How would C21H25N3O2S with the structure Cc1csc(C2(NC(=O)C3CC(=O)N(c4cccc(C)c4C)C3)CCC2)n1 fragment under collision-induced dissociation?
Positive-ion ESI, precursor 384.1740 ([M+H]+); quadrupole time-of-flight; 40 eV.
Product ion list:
Abundant (30-100%): 152.0534 [C8H10NS+]. Less abundant (5-30%): 134.0967 [C9H12N+] 137.0298 [C7H7NS+]. Low abundance (0-5%): 141.0487 [C6H9N2S+] 188.1073 [C12H14NO+].
